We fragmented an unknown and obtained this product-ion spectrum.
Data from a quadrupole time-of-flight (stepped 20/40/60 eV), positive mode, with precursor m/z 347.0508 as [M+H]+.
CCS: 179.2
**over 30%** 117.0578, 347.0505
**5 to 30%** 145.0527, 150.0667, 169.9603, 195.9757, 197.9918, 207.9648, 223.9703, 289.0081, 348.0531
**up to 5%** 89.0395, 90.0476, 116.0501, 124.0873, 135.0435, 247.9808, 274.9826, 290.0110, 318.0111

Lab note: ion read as [M+H]+, so M = 347.0508 - 1.0073 = 346.0435 Da.
Elemental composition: C15H15BrN4O, +1.7 ppm, RDBE 10.
Annotated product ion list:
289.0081 C12H10BrN4+, loss of C3H6O
223.9703 C9H7BrNO+, loss of C6H9N3
197.9918 C8H9BrN+, loss of C7H7N3O
150.0667 C7H8N3O+, loss of C8H8BrN
117.0578 C8H7N+, loss of C7H9BrN3O
Cleaved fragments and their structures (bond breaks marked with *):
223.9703 *C(=O)c1cc(Br)cnc1C1CC1
197.9918 *c1cc(Br)cnc1C1CC1
150.0667 *C(=O)Nc1cnc(CC)nc1
117.0578 *c1cnc(C2CC2)c(*)c1
These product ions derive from c1c(Br)cnc(C2CC2)c1C(=O)Nc1cnc(CC)nc1, molecular formula C15H15BrN4O.
